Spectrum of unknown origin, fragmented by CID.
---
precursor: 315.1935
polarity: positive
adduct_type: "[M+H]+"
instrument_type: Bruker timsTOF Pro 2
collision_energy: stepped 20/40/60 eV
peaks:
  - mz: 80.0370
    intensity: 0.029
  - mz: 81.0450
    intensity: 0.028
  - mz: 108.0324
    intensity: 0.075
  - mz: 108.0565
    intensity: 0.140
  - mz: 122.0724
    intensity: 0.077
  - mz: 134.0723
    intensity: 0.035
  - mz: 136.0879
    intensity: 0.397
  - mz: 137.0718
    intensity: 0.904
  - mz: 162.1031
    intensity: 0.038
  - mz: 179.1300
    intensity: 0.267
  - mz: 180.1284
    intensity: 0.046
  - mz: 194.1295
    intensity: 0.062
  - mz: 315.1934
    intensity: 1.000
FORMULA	C16H22N6O
RDBE	9
NAME	1-(3-propyl-1H-pyrazole-5-carbonyl)-4-(pyridazin-3-yl)-1,4-diazepane
SMILES	CCCc1cc(C(=O)N2CCCN(c3cccnn3)CC2)[nH]n1
